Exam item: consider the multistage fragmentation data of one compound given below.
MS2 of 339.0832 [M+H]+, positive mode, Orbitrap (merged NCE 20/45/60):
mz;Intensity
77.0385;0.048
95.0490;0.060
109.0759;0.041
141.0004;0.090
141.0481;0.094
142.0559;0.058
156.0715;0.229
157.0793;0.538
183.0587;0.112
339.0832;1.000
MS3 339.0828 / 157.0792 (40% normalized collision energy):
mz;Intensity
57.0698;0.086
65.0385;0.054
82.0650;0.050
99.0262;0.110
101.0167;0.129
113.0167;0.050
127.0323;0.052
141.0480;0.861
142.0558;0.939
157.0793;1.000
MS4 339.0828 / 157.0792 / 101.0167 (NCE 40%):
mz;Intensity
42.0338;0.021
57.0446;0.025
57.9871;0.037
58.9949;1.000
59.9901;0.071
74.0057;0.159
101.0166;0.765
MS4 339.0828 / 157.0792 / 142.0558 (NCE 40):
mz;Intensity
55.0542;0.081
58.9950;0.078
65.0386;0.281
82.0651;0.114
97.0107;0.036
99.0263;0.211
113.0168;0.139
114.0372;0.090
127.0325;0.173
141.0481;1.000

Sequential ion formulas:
C15H19N2O3S2+, minus C8H6O3S gives C7H13N2S+, minus C4H8 gives C3H5N2S+
C15H19N2O3S2+, minus C8H6O3S gives C7H13N2S+, minus CH3 gives C6H10N2S+
{"formula": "C15H18N2O3S2", "smiles": "CC(C)(C)c1csc(NC(=O)CS(=O)(=O)c2ccccc2)n1"}
